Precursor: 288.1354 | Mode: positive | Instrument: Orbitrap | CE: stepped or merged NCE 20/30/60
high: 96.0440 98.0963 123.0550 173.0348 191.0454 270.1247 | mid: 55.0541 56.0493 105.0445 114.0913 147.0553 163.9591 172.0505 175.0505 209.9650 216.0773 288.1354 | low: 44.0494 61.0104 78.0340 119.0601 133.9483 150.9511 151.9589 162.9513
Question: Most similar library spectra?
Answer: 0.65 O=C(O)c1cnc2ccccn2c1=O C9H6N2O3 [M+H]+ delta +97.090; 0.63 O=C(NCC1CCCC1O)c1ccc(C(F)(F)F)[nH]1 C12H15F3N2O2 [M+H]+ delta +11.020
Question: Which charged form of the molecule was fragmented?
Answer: [M+H]+
Question: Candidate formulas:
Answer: C12H18FN3O4 (0.0 ppm), C15H17N3O3 (+3.9 ppm), C7H22ClN7OS (-4.8 ppm); 14 CHNOPSFCl formulas within 5 ppm
Question: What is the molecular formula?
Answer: C15H17N3O3
Question: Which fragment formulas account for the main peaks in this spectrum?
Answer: 270.1247 C15H16N3O2+, 173.0348 C9H5N2O2+, 98.0963 C6H12N+, 96.0440 C5H6NO+, 55.0541 C4H7+
Question: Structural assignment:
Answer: O=C(c1cnc2ccccn2c1=O)N(CCO)C1CCC1
